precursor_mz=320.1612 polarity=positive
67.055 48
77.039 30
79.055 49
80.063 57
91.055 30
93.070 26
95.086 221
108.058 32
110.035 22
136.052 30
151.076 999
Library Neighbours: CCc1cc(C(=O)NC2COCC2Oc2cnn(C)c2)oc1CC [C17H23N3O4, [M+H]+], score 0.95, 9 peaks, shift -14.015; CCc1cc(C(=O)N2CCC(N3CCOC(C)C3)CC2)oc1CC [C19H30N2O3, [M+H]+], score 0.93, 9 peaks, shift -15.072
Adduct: [M+H]+
Formula: C16H21N3O4
Precursor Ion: C16H22N3O4+
Fragments: 151.076 C9H11O2+, 95.086 C7H11+, 80.063 C6H8+
Smiles: CCc1cc(C(=O)Nc2cnn(C(C)(C)C(=O)O)c2)oc1CC
Instrument: Bruker timsTOF Pro 2
Collision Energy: 60 eV
Ccs: 186.1
